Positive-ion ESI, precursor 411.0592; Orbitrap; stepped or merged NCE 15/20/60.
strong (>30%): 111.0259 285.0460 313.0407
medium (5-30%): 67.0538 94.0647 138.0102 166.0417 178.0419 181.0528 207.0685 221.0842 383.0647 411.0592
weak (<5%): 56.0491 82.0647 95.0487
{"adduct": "[M+H]+", "formula": "C18H19ClN2O3S2", "smiles": "O=C1CN(CCc2cccs2)C2CS(=O)(=O)CC2N1c1ccc(Cl)cc1"}
